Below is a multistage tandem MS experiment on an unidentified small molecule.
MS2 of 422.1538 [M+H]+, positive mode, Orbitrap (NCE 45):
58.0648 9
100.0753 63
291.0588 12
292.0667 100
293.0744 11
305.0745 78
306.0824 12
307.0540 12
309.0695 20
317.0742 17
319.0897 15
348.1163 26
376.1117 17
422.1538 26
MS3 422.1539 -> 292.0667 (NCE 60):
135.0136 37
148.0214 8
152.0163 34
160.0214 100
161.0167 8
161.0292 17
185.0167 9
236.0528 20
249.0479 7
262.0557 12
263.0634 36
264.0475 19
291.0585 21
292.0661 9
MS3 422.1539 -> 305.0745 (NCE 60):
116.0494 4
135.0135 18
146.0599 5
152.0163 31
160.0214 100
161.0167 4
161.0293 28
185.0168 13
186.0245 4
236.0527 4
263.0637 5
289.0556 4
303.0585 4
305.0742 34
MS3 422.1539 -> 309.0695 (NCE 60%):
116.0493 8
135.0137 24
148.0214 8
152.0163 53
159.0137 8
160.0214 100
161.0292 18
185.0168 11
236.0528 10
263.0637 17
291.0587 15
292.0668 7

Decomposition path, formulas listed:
C23H24N3O3S+ -(C6H12NO2)-> C17H12N2OS+
C23H24N3O3S+ -(C5H11NO2)-> C18H13N2OS+
C23H24N3O3S+ -(C6H11NO)-> C17H13N2O2S+
FORMULA: C23H23N3O3S
SMILES: ON=c1cc(-c2cc3sccc3cn2)oc2ccc(CCCN3CCOCC3)cc12
NAME: Foliglurax
